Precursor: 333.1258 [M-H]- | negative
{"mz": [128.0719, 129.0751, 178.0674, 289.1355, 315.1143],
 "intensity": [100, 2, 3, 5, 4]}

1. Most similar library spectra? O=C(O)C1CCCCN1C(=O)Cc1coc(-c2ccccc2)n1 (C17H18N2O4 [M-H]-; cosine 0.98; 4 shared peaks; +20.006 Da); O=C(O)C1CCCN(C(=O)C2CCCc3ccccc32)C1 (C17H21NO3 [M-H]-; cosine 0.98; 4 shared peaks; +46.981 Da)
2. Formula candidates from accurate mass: C17H19FN2O4 (+0.6 ppm), C20H18N2O3 (+4.0 ppm), C11H24ClFN2O6 (+7.1 ppm), C15H27ClN2S2 (+8.0 ppm), C9H20F2N4O7 (+9.2 ppm); 63 CHNOPSFCl formulas within 10 ppm
3. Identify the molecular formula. C17H19FN2O4
4. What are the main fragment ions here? 315.1143 C17H16FN2O3-; 289.1355 C16H18FN2O2-; 128.0719 C6H10NO2-
5. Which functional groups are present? carboxylic acid; amide; lactam; benzene ring; aryl fluoride
6. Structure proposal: CC(C(=O)O)N(C(=O)C1CCN(c2ccc(F)cc2)C1=O)C1CC1
7. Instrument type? Bruker timsTOF Pro 2
8. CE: 20 eV
9. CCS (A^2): 192.9
